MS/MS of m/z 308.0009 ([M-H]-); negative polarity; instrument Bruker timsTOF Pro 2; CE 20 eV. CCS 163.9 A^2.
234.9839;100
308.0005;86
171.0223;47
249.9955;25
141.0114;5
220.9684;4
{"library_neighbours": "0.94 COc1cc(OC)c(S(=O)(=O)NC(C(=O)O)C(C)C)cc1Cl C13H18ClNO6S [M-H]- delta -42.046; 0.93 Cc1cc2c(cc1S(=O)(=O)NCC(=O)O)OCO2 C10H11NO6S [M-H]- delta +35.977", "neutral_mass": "309.0074", "formula": "C10H12ClNO6S", "precursor_ion": "C10H11ClNO6S-", "rdbe": "5", "smiles": "c1(S(=O)(=O)NCC(=O)O)cc(Cl)c(OC)cc1OC", "name": "2-(5-chloro-2,4-dimethoxybenzenesulfonamido)acetic acid"}
